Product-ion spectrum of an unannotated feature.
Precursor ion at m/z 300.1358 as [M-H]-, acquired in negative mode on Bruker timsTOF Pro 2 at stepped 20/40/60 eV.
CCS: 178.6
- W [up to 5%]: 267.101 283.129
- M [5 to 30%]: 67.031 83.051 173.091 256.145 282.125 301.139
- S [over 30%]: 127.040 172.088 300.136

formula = C16H19N3O3
smiles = CC(C)(CC(=O)Nc1cccc(Cn2cccn2)c1)C(=O)O
name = 2,2-dimethyl-3-({3-[(1H-pyrazol-1-yl)methyl]phenyl}carbamoyl)propanoic acid
